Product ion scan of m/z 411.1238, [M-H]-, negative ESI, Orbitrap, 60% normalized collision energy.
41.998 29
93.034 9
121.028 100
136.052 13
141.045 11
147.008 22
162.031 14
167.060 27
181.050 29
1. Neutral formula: C21H21ClN4O3
2. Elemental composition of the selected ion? C21H20ClN4O3-
3. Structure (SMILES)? COc1ccc(CC(=O)NN=Cc2c(C)nn(-c3ccccc3)c2Cl)cc1OC
